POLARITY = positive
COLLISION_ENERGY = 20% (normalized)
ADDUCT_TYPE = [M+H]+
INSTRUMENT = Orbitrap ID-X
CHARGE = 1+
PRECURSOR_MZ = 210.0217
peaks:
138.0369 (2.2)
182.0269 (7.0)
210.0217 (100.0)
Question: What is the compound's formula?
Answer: C9H7NO3S
Question: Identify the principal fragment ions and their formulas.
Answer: 182.0269 C8H8NO2S+
Question: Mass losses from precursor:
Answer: CO (carbon monoxide) to 182.0269
Question: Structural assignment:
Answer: Cc1sc(-c2ccco2)nc1C(=O)O
